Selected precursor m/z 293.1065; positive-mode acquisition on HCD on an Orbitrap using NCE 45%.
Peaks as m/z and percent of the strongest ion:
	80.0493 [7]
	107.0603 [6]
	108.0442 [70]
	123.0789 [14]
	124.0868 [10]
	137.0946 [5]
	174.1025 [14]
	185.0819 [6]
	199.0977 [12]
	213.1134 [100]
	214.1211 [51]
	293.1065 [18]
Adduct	[M+H]+
Formula	C13H16N4O2S
Smiles	CCc1cc(NCc2ccc(S(C)(=O)=O)nc2)ncn1
